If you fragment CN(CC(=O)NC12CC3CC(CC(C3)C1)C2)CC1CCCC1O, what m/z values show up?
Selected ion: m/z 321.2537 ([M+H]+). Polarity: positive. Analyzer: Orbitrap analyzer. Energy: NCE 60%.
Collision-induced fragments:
# m/z (Th);Relative;Ion
44.0496;14;C2H6N+
58.0653;100;C3H8N+
74.0601;12;C3H8NO+
79.0545;13;C6H7+
81.0702;27;C6H9+
93.0701;15;C7H9+
135.1174;97;C10H15+
142.1233;90;C8H16NO+
